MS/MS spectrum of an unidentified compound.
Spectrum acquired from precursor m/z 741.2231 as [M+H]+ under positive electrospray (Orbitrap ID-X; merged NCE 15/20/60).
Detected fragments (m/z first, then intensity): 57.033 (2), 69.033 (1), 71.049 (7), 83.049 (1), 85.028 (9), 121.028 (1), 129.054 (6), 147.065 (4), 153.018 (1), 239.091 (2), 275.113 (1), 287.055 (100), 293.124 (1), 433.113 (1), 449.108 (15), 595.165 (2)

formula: C33H40O19
smiles: CC1OC(OCC2OC(Oc3c(-c4ccc(O)cc4)oc4cc(O)cc(O)c4c3=O)C(OC3OC(C)C(O)C(O)C3O)C(O)C2O)C(O)C(O)C1O
name: Clitorin
reported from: Lysimachia nummularia, Lysimachia fortunei and others
